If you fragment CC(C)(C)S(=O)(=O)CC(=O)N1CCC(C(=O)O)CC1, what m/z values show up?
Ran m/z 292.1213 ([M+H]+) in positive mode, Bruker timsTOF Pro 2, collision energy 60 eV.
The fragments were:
<peaks>
82.066; 100
84.082; 62
114.056; 35
126.092; 34
128.071; 32
112.076; 29
94.066; 21
86.061; 16
67.055; 11
110.061; 8
93.058; 7
108.082; 6
80.050; 6
84.045; 6
154.088; 5
</peaks>
Collision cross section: 164.9
